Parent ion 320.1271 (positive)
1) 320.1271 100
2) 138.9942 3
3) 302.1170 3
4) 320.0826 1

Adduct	[M+H]+
Candidate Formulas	C10H23F2N3O2S2 (-0.5 ppm), C15H18ClN5O (-0.5 ppm), C12H21N3O5S (-1.2 ppm), C7H20Cl2FN9 (-1.4 ppm), C14H22ClNO5 (+3.7 ppm); 26 CHNOPSFCl formulas within 5 ppm
Formula	C15H18ClN5O
Smiles	CN(C)c1ncc(NC(=O)c2ccccc2Cl)c(N(C)C)n1
Instrument	Orbitrap ID-X
Collision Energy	20% (normalized)
